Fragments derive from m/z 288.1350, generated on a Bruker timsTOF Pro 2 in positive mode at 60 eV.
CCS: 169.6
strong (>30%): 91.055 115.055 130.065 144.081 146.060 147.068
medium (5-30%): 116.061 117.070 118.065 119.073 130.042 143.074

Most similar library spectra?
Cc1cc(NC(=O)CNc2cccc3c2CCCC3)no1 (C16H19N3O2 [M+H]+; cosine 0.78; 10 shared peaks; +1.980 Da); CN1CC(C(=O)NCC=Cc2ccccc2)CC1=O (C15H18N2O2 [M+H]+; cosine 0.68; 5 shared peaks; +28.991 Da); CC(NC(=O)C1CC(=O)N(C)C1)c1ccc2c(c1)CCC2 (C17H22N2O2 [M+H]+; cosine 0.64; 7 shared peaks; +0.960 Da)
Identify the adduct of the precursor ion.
[M+H]+
Based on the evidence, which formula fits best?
C15H17N3O3
Proposed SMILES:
Cc1cc(NC(=O)CNc2cccc3c2CC(O)C3)no1
